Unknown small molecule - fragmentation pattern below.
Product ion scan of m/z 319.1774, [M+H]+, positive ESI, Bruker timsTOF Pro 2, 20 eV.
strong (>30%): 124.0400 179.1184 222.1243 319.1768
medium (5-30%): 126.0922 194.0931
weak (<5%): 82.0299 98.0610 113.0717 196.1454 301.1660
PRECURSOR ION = C16H23N4O3+
FRAGMENTS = 222.1243 C11H16N3O2+, 179.1184 C10H15N2O+, 124.0400 C6H6NO2+
FORMULA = C16H22N4O3
NAME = N-[(1S,3R)-3-[(5-ethyl-1,3,4-oxadiazol-2-yl)methyl]cyclopentyl]-3,5-dimethyl-1,2-oxazole-4-carboxamide
SMILES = CCc1nnc(CC2CCC(NC(=O)c3c(C)noc3C)C2)o1
